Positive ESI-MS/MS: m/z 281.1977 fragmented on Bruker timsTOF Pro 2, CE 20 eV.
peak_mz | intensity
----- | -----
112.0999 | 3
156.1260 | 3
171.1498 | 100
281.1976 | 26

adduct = [M+H]+
formula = C14H24N4O2
fragments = 171.1498 C9H19N2O+, 156.1260 C8H16N2O+, 112.0999 C6H12N2+
smiles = N1(CCOC)CCN(Cc2nnc(C3CC3)o2)CC1C
name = 4-[(5-cyclopropyl-1,3,4-oxadiazol-2-yl)methyl]-1-(2-methoxyethyl)-2-methylpiperazine
